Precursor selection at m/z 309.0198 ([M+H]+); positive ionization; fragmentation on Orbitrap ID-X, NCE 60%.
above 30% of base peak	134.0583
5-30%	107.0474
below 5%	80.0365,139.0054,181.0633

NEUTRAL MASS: 308.0135
CANDIDATE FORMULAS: C8H7F3N6S2 (-0.2 ppm), C7H14FO8PS (-1.9 ppm), C12H9ClN4O2S (-3.1 ppm), C7H12ClF2N2O5P (-4.9 ppm); 43 CHNOPSFCl formulas within 5 ppm
FORMULA: C12H9ClN4O2S
FRAGMENTS: 134.0583 C6H6N4+
SMILES: O=S(=O)(Nc1cccn2ncnc12)c1ccc(Cl)cc1
NAME: 4-CHLORO-N-{[1,2,4]TRIAZOLO[1,5-A]PYRIDIN-8-YL}BENZENE-1-SULFONAMIDE
